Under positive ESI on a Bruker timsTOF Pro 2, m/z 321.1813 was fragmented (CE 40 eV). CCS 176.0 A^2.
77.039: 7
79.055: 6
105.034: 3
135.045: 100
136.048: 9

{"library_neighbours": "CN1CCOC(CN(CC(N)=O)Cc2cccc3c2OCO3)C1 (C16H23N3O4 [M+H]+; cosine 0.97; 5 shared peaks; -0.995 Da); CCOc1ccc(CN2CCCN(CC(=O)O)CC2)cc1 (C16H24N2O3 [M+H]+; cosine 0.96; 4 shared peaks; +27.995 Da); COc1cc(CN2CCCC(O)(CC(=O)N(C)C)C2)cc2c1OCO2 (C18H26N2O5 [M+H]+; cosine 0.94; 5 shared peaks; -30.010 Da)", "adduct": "[M+H]+", "neutral_mass": "320.1736", "candidate_formulas": "C17H24N2O4 (+1.3 ppm), C11H25N6O3P (+4.5 ppm), C12H24F4N2O3 (+5.4 ppm); 26 CHNOPSFCl formulas within 10 ppm", "formula": "C17H24N2O4", "precursor_ion": "C17H25N2O4+", "fragments": "135.045 C8H7O2+; 79.055 C6H7+; 77.039 C6H5+", "name": "2-{[(1,3-dioxaindan-4-yl)methyl](ethyl)amino}-N-[(oxolan-2-yl)methyl]acetamide", "smiles": "CCN(CC(=O)NCC1CCCO1)Cc1cccc2c1OCO2"}
